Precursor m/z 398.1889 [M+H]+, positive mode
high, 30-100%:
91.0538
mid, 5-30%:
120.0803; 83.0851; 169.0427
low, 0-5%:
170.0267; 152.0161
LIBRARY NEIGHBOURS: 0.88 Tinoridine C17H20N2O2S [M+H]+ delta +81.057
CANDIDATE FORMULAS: C22H27N3O2S (-2.0 ppm), C13H29FN7O2PS (-2.2 ppm), C16H33Cl2N5S (-4.4 ppm), C19H28FN3O3S (-4.8 ppm), C13H27F4N3O6 (-5.0 ppm); 45 CHNOPSFCl formulas within 5 ppm
FORMULA: C22H27N3O2S
DIAGNOSTIC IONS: 91.0538 = benzyl/tropylium
GROUPS: amide, tertiary amine, benzene ring, thiophene
SMILES: O=C(N)c1c(NC(=O)C2CCCCC2)sc2c1CCN(Cc1ccccc1)C2
INSTRUMENT: Orbitrap ID-X
COLLISION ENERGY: NCE 60%
